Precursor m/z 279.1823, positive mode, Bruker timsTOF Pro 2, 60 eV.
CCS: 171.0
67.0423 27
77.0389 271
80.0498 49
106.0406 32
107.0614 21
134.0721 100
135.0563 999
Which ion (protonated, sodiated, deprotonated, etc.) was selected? [M+H]+
Possible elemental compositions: C14H22N4O2 (+2.7 ppm), C14H30OS2 (+4.4 ppm), C11H26N4O2S (-9.4 ppm); 8 CHNOPSFCl formulas within 10 ppm
Top-ranked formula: C14H22N4O2
Formula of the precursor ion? C14H23N4O2+
Identify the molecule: 1-(4-{1H,4H,5H,6H-cyclopenta[c]pyrazole-3-carbonyl}piperazin-1-yl)propan-2-ol
Annotation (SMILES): CC(O)CN1CCN(C(=O)c2n[nH]c3c2CCC3)CC1
